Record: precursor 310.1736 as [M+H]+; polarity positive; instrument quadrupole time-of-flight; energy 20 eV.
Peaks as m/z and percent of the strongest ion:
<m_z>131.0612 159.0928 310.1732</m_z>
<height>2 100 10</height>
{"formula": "C16H21F2N3O", "rdbe": "7", "name": "4-(difluoromethyl)-1-[(1-ethyl-1H-indazol-3-yl)methyl]piperidin-4-ol", "smiles": "c1ccc2c(CN3CCC(O)(C(F)F)CC3)nn(CC)c2c1"}
